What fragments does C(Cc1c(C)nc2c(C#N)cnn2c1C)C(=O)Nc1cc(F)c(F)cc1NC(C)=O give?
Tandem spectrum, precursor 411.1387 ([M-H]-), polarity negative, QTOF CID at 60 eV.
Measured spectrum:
90.011  26
107.037  32
142.035  32 <C6H4F2N2->
143.043  999 <C6H5F2N2->
167.044  67 <C8H5F2N2->
171.068  29 <C9H7N4->
183.068  55 <C10H7N4->
223.063  42 <C12H7N4O->
225.077  42 <C12H9N4O->
CCS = 195.5
